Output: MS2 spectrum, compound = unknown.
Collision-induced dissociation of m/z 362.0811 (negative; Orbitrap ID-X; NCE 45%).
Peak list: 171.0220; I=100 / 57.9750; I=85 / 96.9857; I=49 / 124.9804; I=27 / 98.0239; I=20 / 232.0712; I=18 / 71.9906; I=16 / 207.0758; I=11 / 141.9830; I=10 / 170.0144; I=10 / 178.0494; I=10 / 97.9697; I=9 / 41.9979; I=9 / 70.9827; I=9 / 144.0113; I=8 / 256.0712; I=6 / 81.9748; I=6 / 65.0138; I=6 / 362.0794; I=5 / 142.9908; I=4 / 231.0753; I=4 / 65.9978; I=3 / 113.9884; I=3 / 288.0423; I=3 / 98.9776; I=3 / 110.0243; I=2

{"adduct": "[M-H]-", "neutral_mass": "363.0889", "precursor_ion": "C16H16N3O5S-", "fragments": "207.0758 C10H11N2O3-, 171.0220 C6H7N2O2S-, 124.9804 C4HN2OS-, 98.0239 C4H4NO2-, 96.9857 C3HN2S-", "diagnostic_ions": "41.9979 = cyanate", "formula": "C16H17N3O5S", "rdbe": "10", "groups": "ester; amide; lactam; furan; thiazole", "smiles": "CCOC(=O)c1csc(NC(=O)C2CC(=O)N(Cc3ccco3)C2)n1", "name": "ethyl 2-({[1-(furan-2-ylmethyl)-5-oxopyrrolidin-3-yl]carbonyl}amino)-1,3-thiazole-4-carboxylate"}
